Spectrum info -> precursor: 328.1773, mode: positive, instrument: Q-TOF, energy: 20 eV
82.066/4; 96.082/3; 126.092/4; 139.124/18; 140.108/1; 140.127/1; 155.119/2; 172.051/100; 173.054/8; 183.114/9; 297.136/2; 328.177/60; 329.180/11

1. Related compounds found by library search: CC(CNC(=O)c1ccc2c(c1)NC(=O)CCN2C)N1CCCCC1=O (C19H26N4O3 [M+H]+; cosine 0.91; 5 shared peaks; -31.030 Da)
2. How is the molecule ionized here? [M+H]+
3. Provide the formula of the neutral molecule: C17H21N5O2
4. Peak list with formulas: 183.114 C9H15N2O2+; 172.051 C9H6N3O+; 139.124 C8H15N2+; 126.092 C7H12NO+; 82.066 C5H8N+
5. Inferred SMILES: n1cc(C(=O)N2CCC(CC(=O)NC)CC2)cn1-c1cccnc1
6. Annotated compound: N-methyl-2-{1-[1-(pyridin-3-yl)-1H-pyrazole-4-carbonyl]piperidin-4-yl}acetamide
